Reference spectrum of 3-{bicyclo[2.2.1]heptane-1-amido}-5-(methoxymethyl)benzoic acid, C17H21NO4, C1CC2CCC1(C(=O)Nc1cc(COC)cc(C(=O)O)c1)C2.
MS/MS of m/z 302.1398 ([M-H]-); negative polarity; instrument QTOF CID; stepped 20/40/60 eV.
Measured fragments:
302.1407 100 | 258.1506 97 | 228.1396 3 | 227.1311 6 | 226.1241 4 | 138.0922 31
